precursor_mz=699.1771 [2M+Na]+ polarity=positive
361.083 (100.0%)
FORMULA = C15H18N2O5S
INSTRUMENT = Bruker timsTOF Pro 2
COLLISION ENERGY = 40 eV
CCS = 226.1
